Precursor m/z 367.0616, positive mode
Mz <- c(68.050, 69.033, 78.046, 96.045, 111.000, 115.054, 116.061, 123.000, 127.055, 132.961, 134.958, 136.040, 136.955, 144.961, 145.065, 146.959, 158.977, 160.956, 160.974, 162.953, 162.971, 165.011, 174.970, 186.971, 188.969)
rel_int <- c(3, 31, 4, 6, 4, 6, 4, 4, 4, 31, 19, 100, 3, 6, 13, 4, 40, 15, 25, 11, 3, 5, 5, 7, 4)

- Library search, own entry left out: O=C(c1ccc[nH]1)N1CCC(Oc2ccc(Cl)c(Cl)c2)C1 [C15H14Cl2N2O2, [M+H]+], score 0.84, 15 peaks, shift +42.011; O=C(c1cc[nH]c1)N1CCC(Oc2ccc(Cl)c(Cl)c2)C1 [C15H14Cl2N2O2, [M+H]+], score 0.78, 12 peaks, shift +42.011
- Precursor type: [M+H]+
- Which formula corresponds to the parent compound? C17H16Cl2N2O3
- MS2 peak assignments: 186.971 C8H5Cl2O+, 160.956 C6H3Cl2O+, 158.977 C7H5Cl2+, 145.065 C10H9O+, 136.040 C7H6NO2+, 132.961 C5H3Cl2+, 96.045 C5H6NO+, 69.033 C4H5O+
- What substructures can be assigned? amide; benzene ring; pyrrolidine; aryl chloride
- Name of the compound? 5-cyclopropyl-3-[3-(3,4-dichlorophenoxy)pyrrolidine-1-carbonyl]-1,2-oxazole
- Canonical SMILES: C1C(Oc2ccc(Cl)c(Cl)c2)CCN1C(=O)c1cc(C2CC2)on1
- Instrument: Bruker timsTOF Pro 2
- Which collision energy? 60 eV
- Collision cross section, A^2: 183.6
